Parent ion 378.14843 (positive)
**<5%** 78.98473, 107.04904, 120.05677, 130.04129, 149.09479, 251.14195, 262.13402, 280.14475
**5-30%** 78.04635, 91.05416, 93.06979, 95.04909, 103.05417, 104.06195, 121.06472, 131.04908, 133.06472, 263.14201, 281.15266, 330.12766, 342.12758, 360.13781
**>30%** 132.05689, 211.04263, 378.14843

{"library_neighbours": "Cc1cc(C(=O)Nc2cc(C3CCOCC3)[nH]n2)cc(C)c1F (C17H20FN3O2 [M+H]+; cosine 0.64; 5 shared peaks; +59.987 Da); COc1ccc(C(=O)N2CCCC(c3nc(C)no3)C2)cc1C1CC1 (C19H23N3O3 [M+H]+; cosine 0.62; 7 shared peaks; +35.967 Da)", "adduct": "[M+H]+", "neutral_mass": "377.1409", "formula": "C18H23N3O4S", "fragments": "360.13781 C18H22N3O3S+; 342.12758 C18H20N3O2S+; 281.15266 C17H19N3O+; 211.04263 C10H11O3S+; 133.06472 C9H9O+; 132.05689 C9H8O+; 104.06195 C8H8+; 103.05417 C8H7+", "neutral_losses": "H2O (water) to 360.13781, H4O2 (two waters) to 342.12758", "diagnostic_ions": "91.05416 = benzyl/tropylium", "smiles": "c1(S(C)(=O)=O)ccc(CC)c(C(=O)Nc2cc(C3CCOCC3)[nH]n2)c1", "instrument": "Orbitrap ID-X, MSn scans merged into one pseudo-MS2", "collision_energy": "NCE 20/40/45/60 merged"}
